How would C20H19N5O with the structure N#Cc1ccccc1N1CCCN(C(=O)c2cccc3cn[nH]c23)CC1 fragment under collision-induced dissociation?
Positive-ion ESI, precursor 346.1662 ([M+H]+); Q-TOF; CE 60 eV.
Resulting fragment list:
90.0343 / 70 C6H4N+
117.0452 / 100 C7H5N2+
145.0401 / 93 C8H5N2O+
CCS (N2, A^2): 177.8
